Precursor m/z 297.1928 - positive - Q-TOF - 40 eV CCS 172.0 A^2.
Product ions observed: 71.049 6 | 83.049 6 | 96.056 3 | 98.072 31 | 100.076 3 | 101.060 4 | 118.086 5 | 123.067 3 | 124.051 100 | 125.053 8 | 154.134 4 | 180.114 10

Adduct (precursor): [M+H]+
What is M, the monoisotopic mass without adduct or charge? 296.1848
Parent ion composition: C14H25N4O3+
Which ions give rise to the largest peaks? 180.114 C9H14N3O+; 124.051 C5H6N3O+; 98.072 C4H8N3+; 83.049 C5H7O+; 71.049 C4H7O+
Peak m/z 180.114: C9H14N3O+
Mass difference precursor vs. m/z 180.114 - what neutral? C5H11NO2
What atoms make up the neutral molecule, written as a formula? C14H24N4O3
What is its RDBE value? 5
Functional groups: alcohol; urea; pyrazole
Title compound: 3-[1-(butan-2-yl)-5-methyl-1H-pyrazol-3-yl]-1-[3-(hydroxymethyl)oxolan-3-yl]urea
Canonical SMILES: CCC(C)n1nc(NC(=O)NC2(CO)CCOC2)cc1C
